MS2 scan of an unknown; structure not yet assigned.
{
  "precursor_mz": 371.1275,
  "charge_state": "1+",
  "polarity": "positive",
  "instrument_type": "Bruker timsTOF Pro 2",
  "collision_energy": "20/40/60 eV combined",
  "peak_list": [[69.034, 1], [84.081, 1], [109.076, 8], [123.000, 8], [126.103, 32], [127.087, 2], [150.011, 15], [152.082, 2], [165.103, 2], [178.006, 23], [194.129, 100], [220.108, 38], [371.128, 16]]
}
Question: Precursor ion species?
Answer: [M+H]+
Question: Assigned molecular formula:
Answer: C19H19ClN4O2
Question: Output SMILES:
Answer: O=C(c1[nH]c2ccccc2c1Cl)N1CCCC(c2noc(C3CC3)n2)C1
